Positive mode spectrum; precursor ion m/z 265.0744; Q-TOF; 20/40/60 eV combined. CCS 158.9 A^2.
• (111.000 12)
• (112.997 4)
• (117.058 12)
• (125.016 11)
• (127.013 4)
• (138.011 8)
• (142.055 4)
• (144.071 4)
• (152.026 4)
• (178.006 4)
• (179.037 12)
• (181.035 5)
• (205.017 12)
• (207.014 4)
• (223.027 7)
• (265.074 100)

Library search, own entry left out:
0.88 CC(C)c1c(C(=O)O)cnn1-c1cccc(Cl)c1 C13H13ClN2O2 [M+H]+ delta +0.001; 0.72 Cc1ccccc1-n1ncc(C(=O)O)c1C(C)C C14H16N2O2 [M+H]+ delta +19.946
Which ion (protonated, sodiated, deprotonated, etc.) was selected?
[M+H]+
Mass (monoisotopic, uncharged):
264.0666
What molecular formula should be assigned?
C13H13ClN2O2
What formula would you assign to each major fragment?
223.027 C10H8ClN2O2+, 205.017 C10H6ClN2O+, 179.037 C9H8ClN2+, 125.016 C7H6Cl+, 111.000 C6H4Cl+
Unsaturation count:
8
Can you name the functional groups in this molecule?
carboxylic acid, benzene ring, pyrazole, aryl chloride
Can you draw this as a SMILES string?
CC(C)c1c(C(=O)O)cnn1-c1ccc(Cl)cc1
